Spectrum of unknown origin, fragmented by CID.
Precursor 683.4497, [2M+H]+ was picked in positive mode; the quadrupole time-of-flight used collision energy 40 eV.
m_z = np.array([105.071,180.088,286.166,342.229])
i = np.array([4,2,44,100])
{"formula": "C19H27N5O", "smiles": "Cc1ccccc1CN1CCN(C(=O)c2ncn(C(C)(C)C)n2)CC1"}
